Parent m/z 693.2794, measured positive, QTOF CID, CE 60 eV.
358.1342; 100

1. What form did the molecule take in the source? [2M+Na]+
2. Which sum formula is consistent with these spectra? C17H19F2N3O2
3. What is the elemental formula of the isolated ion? C34H38F4N6NaO4+
